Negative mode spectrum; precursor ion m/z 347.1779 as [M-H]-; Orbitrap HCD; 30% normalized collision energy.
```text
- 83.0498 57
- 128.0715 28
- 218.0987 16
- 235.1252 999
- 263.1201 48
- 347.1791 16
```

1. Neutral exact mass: 348.1849
2. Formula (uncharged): C19H25FN2O3
3. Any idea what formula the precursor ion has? C19H24FN2O3-
4. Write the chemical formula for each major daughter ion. 263.1201 C14H16FN2O2-; 235.1252 C13H16FN2O-; 83.0498 C5H7O-
5. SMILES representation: O=C(NCc1ccc(F)cc1)C1CCN(C(=O)C2(O)CCCC2)CC1
